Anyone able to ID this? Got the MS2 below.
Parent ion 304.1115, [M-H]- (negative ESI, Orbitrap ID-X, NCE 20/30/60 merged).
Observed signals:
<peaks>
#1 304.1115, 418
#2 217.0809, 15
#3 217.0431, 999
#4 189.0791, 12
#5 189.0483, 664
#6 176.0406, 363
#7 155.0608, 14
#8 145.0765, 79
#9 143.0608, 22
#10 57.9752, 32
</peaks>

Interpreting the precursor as [M-H]- gives M = 304.1115 + 1.0073, i.e. 305.1188 Da.
Mass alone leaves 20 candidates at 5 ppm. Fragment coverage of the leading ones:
C8H22ClFN5O2P +1.3 ppm, 96%
C8H16FN9OS +1.7 ppm, 99%
C15H19N3O2S -3.3 ppm, 99%
Rather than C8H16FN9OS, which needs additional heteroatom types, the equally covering C15H19N3O2S is selected (-3.3 ppm, RDBE 8).
Explaining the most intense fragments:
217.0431 C11H9N2OS-, loss of morpholine (C4H9NO)
189.0483 C10H9N2S-, loss of C5H9NO2
176.0406 C9H8N2S-, loss of C6H10NO2
145.0765 C9H9N2-, loss of C6H9NO2S
57.9752 CNS-, loss of C14H18N2O2
Fragment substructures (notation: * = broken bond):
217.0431 *C(=O)CSc1nc2c(C)c(C)ccc2[nH]1
189.0483 *CSc1nc2c(C)c(C)ccc2[nH]1
176.0406 *Sc1nc2c(C)c(C)ccc2[nH]1
145.0765 *c1nc2c(C)c(C)ccc2[nH]1
The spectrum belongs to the C15H19N3O2S compound C1CN(C(=O)CSc2nc3c(C)c(C)ccc3[nH]2)CCO1.
